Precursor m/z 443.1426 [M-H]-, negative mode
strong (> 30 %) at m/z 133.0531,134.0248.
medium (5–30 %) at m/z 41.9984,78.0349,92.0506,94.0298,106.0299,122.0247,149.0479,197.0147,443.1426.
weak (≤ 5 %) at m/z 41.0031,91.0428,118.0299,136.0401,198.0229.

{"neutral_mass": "444.1501", "formula": "C18H28N4O5S2", "fragments": "92.0506 C6H6N-; 41.9984 CNO-", "diagnostic_ions": "41.9984 = cyanate", "smiles": "CC(=O)Nc1ccc(S(=O)(=O)N2CCN(S(=O)(=O)N3CCCCCC3)CC2)cc1", "instrument": "Orbitrap ID-X, MSn scans merged into one pseudo-MS2", "collision_energy": "merged NCE 20/40/60"}
